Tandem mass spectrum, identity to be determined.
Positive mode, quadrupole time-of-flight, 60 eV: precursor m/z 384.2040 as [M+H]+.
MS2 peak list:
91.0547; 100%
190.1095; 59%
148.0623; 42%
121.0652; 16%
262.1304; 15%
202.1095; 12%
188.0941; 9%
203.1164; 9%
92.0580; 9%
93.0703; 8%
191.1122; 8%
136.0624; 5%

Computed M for [M+H]+: 384.2040 - 1.0073 = 383.1967
Within 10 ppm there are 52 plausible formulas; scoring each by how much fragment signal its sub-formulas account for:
C17H26FN5O4 -0.4 ppm, 100%
C20H25N5O3 +2.6 ppm, 100%
C14H26N9O2P +5.3 ppm, 100%
Equal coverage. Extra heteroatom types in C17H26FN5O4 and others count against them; C20H25N5O3 stands (+2.6 ppm, RDBE 11).
So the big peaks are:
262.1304 C12H16N5O2+, loss of C8H10O
190.1095 C9H12N5+, loss of C11H14O3
148.0623 C6H6N5+, loss of C14H20O3
121.0652 C8H9O+, loss of C12H17N5O2
91.0547 C7H7+, loss of C13H19N5O3; benzyl/tropylium
Possible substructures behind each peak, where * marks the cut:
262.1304 *OCC(O)Cn1cnc2c(N3CCCC3)ncnc21
190.1095 *n1cnc2c(N3CCCC3)ncnc21
121.0652 *Cc1ccccc1OC
91.0547 *Cc1ccccc1*
Which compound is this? 1-[(2-methoxyphenyl)methoxy]-3-[6-(pyrrolidin-1-yl)-9H-purin-9-yl]propan-2-ol, C20H25N5O3, SMILES COc1ccccc1COCC(O)Cn1cnc2c(N3CCCC3)ncnc21.
